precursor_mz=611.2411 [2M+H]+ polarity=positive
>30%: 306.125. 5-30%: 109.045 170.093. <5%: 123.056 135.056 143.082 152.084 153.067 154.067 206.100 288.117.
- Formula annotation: C15H16FN3O3
- What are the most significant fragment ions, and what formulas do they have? 306.125 C15H17FN3O3+; 154.067 C8H9FNO+; 109.045 C7H6F+
- Give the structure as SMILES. C1OCC(Oc2cn[nH]c2)C1NC(=O)Cc1ccccc1F
- Instrument: Bruker timsTOF Pro 2
- CE: 20/40/60 eV combined
- Collision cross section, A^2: 231.7
